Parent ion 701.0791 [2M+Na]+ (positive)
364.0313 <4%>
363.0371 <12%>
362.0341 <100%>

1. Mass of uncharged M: 339.0444
2. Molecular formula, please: C14H14ClN3O3S
3. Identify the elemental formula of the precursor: C28H28Cl2N6NaO6S2+
4. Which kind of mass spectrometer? Bruker timsTOF Pro 2
5. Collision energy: 20 eV
6. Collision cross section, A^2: 256.2
